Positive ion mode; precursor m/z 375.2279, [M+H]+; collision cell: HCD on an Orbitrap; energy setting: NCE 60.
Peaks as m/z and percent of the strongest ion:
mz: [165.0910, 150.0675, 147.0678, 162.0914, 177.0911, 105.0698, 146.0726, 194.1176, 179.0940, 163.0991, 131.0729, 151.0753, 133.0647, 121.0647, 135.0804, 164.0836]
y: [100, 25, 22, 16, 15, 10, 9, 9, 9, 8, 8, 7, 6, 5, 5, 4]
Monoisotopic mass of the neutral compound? 374.2206
Formula, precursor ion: C21H31N2O4+
Fragment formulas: 194.1176 C11H16NO2+, 177.0911 C11H13O2+, 165.0910 C10H13O2+, 162.0914 C10H12NO+, 150.0675 C9H10O2+, 147.0678 C9H9NO+, 146.0726 C10H10O+, 105.0698 C8H9+
Composition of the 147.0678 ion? C9H9NO+
To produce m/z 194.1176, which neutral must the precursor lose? C10H15NO2
Assigned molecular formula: C21H30N2O4
DBE: 8
What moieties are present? methoxy; primary amine; benzene ring
Any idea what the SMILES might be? COc1cc(CCN)c(Cc2cc(OC)c(OC)cc2CCN)cc1OC
